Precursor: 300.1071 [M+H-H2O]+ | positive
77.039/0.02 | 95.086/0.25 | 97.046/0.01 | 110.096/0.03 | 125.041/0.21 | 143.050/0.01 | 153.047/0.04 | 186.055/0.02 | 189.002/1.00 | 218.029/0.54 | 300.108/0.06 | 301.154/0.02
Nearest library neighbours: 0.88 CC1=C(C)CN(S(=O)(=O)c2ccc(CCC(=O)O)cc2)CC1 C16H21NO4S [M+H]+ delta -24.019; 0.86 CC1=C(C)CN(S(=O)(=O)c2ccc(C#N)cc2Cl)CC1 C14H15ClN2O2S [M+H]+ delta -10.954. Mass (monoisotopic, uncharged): 317.1097. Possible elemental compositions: C14H20FNO4S (+2.1 ppm), C10H25ClN3O2PS (+3.2 ppm), C10H19N7OS2 (+3.6 ppm), C11H19ClF3N3O2 (-4.4 ppm), C17H19NO3S (+5.8 ppm); 47 CHNOPSFCl formulas within 10 ppm. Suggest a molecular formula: C14H20FNO4S. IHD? 5. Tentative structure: COc1cc(S(=O)(=O)NCC2CCCCC2O)ccc1F. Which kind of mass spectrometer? Bruker timsTOF Pro 2. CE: 20 eV. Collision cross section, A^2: 172.5.
